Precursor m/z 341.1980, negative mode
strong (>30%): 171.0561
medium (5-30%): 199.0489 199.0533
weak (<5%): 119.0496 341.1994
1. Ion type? [M-H]-
2. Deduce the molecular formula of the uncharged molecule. C19H26N4O2
3. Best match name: 2-(3-{4-[(dimethylamino)methyl]piperidin-1-yl}-3-oxopropyl)-3,4-dihydroquinazolin-4-one
4. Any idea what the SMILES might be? CN(C)CC1CCN(C(=O)CCc2nc3ccccc3c(=O)[nH]2)CC1
5. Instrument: Bruker timsTOF Pro 2
6. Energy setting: 40 eV
7. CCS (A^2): 183.9
